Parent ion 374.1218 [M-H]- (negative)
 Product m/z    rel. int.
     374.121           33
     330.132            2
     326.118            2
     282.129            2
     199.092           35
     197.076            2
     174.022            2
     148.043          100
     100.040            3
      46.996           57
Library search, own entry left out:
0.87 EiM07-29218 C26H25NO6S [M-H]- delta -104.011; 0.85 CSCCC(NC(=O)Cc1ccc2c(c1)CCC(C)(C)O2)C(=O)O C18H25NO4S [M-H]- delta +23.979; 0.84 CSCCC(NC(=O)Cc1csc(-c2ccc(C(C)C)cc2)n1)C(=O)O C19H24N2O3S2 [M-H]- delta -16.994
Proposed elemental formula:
C20H22FNO3S
Determine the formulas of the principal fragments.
199.092 C14H12F-, 148.043 C5H10NO2S-, 46.996 CH3S-
Which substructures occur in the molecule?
carboxylic acid, amide, thioether, benzene ring, aryl fluoride
Translate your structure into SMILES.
CSCCC(NC(=O)C(C)c1ccc(-c2ccccc2)c(F)c1)C(=O)O
Q: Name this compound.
Flurbiprofen L-methionine
Instrument:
Orbitrap ID-X
Which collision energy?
stepped or merged NCE 20/30/60
